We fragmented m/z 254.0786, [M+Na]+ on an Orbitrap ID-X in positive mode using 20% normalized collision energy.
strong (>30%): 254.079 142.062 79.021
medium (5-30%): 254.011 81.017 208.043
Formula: C13H13NO3
Smiles: O=C(O)C1(C(=O)N2Cc3ccccc3C2)CC1
